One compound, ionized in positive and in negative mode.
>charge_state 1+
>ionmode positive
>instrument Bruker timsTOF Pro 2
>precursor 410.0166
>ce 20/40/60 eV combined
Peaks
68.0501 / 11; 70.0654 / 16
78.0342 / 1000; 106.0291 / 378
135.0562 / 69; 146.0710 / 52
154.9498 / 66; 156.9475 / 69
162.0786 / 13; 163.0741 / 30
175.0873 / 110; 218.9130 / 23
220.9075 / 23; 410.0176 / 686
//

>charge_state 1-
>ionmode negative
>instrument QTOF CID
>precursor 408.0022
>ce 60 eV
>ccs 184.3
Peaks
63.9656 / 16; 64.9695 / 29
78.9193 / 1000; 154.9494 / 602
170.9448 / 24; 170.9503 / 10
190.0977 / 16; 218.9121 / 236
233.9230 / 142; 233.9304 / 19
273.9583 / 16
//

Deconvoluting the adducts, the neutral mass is 409.0093 from 410.0166 as [M+H]+, 409.0095 from 408.0022 as [M-H]-.
{"formula": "C16H16BrN3O3S", "fragments": "from the [M+H]+ precursor, 175.0873 C10H11N2O+; 154.9498 C6H4Br+; 135.0562 C7H7N2O+; 106.0291 C6H4NO+; 78.0342 C5H4N+", "smiles": "O=C(c1ccccn1)N1CCC(NS(=O)(=O)c2ccc(Br)cc2)C1"}
